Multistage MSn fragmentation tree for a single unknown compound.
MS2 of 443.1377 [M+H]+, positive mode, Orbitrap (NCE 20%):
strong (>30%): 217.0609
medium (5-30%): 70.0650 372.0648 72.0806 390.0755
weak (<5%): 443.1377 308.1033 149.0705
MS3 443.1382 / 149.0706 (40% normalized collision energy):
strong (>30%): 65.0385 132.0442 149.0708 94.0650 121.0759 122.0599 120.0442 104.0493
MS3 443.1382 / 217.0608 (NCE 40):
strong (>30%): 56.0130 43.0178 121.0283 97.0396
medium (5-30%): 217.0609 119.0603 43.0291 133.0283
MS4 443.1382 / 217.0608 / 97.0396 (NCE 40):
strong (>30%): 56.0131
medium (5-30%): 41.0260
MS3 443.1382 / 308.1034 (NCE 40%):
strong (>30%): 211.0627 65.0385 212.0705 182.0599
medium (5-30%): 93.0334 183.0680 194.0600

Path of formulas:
C21H23N4O5S+, minus C13H14N2O4S gives C8H9N2O+
C21H23N4O5S+, minus C10H14N2O2S gives C11H9N2O3+, minus C7H4O2 gives C4H5N2O+
C21H23N4O5S+, minus C4H9NO2S gives C17H14N3O3+
- Based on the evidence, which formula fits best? C21H22N4O5S
- Proposed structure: Cc1nc(COc2ccc(C(=O)Nc3ccc(S(=O)(=O)N(C)C4CC4)cc3)cc2)no1
